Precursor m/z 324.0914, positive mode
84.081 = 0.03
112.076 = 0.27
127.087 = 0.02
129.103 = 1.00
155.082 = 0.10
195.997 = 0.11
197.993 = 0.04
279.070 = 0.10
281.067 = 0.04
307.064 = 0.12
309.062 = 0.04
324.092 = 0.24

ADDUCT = [M+H]+
FORMULA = C15H15ClFN3O2
DIAGNOSTIC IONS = 84.081 = tetrahydropyridinium (piperidine type)
SMILES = NC(=O)C1CCN(C(=O)c2[nH]c3ccc(F)cc3c2Cl)CC1
INSTRUMENT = Bruker timsTOF Pro 2
COLLISION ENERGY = 20 eV
CCS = 170.0
